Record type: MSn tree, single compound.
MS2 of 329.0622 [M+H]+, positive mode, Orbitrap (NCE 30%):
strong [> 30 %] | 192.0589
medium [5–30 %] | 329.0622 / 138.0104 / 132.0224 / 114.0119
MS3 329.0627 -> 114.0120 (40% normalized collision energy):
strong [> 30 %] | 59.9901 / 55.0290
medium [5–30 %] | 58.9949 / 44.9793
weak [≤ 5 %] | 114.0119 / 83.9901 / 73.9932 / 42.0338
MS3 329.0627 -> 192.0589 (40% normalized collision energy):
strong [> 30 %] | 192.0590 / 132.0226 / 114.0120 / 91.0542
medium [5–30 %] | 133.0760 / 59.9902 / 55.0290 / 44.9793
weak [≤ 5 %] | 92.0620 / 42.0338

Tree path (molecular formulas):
C16H14ClN4S+ -(C13H10ClN)-> C3H4N3S+
C16H14ClN4S+ -(C7H4ClN)-> C9H10N3S+
Q: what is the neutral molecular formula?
C16H13ClN4S
Structure, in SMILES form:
Clc1ccccc1C1Nn2c(Cc3ccccc3)nnc2S1
